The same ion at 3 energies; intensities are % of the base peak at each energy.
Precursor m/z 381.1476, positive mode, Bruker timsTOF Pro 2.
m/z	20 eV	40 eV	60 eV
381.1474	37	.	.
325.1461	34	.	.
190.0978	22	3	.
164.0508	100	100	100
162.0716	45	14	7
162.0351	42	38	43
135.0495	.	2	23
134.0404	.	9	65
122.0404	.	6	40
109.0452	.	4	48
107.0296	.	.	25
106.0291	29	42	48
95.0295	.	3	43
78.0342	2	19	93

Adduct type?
[M+H]+
Interpreted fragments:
190.0978 C10H12N3O+, 109.0452 C7H6F+, 106.0291 C6H4NO+, 95.0295 C6H4F+, 78.0342 C5H4N+
What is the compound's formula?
C19H17FN6O2
What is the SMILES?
O=C(c1cccnc1)N1CCN(C(=O)c2cn(-c3ccc(F)cc3)nn2)CC1
